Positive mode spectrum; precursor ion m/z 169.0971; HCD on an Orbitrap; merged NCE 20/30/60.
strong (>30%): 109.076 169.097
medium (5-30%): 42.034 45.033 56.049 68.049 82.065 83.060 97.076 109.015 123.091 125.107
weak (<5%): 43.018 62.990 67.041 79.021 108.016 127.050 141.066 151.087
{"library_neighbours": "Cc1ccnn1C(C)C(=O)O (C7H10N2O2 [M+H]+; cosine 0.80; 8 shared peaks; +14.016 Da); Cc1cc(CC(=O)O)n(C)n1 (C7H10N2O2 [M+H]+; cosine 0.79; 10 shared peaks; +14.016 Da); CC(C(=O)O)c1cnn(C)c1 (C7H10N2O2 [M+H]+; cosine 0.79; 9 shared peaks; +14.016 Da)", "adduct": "[M+H]+", "candidate_formulas": "C8H12N2O2 (-0.3 ppm)", "formula": "C8H12N2O2", "smiles": "CC(CC(=O)O)c1cnn(C)c1"}
